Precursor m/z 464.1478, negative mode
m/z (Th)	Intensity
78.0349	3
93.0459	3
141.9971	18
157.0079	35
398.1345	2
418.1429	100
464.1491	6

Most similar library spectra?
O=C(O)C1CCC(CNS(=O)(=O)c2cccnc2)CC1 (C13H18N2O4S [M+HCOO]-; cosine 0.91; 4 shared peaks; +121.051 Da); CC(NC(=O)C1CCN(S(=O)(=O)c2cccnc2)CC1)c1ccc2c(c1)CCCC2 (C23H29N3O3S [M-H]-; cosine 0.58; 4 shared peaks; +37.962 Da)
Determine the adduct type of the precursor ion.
[M+HCOO]-
Possible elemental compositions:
C18H24F3N3O3S (+1.3 ppm), C13H31ClN5O4PS (-6.4 ppm), C12H25Cl2F2N9O (-7.4 ppm), C16H32ClFNO4PS (+8.1 ppm); 154 CHNOPSFCl formulas within 10 ppm
Which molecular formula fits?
C18H24F3N3O3S
Translate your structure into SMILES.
C1(C(F)(F)F)CCC(NC(=O)C2CCN(S(=O)(=O)c3cccnc3)CC2)CC1
Which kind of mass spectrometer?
Bruker timsTOF Pro 2
CE:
20/40/60 eV combined
CCS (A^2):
202.2
